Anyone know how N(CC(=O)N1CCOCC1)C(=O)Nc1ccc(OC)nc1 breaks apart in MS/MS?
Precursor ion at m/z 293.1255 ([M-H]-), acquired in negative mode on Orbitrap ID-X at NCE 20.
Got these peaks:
72.009 (84), 100.003 (90), 108.032 (303, C5H4N2O-), 123.056 (792, C6H7N2O-), 141.066 (168, C6H9N2O2-), 169.061 (999, C7H9N2O3-), 206.056 (93, C9H8N3O3-), 293.125 (141, C13H17N4O4-)
